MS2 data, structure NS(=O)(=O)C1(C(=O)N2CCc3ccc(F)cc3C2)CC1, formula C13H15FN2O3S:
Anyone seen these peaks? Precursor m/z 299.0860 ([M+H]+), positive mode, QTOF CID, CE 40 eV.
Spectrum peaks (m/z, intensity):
m=123.061;h=28
m=132.081;h=8
m=133.045;h=11
m=135.049;h=7
m=135.061;h=30
m=148.007;h=7
m=148.057;h=42
m=150.072;h=100
m=152.088;h=93
m=160.056;h=73
m=164.088;h=21
m=178.067;h=49
Ion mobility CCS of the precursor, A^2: 163.9
